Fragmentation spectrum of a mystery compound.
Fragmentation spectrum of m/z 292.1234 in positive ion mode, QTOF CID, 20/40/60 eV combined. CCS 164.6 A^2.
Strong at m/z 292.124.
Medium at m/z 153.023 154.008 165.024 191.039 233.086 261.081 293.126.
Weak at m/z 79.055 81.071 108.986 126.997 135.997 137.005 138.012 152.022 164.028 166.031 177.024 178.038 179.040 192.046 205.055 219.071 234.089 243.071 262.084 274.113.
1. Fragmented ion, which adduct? [M+H]+
2. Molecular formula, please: C13H17N5OS
3. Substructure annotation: amide, aniline nitrogen, piperidine, thiazole, pyrimidine
4. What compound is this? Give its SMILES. CNC(=O)C1CC(C)CN(c2ncnc3scnc23)C1
